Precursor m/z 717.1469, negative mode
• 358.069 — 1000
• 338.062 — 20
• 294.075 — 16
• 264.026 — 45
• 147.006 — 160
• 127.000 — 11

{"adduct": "[2M-H]-", "formula": "C19H12F3NO3", "name": "2,4,5-trifluoro-3-hydroxy-N-(2-phenoxyphenyl)benzamide", "smiles": "c1cccc(Oc2ccccc2NC(=O)c2cc(F)c(F)c(O)c2F)c1", "instrument": "Bruker timsTOF Pro 2", "collision_energy": "60 eV", "ccs": "239.9"}
